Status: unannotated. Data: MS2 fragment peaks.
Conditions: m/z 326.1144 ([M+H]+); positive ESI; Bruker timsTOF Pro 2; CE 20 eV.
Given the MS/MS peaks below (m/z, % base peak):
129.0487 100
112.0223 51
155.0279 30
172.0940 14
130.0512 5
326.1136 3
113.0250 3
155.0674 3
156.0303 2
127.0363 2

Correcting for [M+H]+, the parent compound comes out at 326.1144 - 1.0073 = 325.1071 Da.
56 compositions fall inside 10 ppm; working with C15H17F2N3OS (+3.3 ppm; RDBE 8).
What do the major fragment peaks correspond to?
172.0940 C9H12F2N+, loss of C6H6N2OS
155.0279 C6H7N2OS+, loss of C9H11F2N
Identified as Cc1csc(CNC(=O)NC(C)Cc2c(F)cccc2F)n1 (molecular formula C15H17F2N3OS).
